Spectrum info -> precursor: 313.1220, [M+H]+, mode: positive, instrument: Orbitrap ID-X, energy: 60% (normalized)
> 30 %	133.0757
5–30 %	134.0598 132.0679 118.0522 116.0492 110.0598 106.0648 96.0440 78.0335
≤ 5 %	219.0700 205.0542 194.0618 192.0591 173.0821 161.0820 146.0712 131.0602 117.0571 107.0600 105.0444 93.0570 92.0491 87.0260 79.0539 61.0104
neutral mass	312.1157
precursor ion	C15H17N6S+
formula	C15H16N6S
rdbe	11
smiles	CSc1ncc(C#N)c(N(C)C2CN(c3ccccn3)C2)n1
name	4-{methyl[1-(pyridin-2-yl)azetidin-3-yl]amino}-2-(methylsulfanyl)pyrimidine-5-carbonitrile
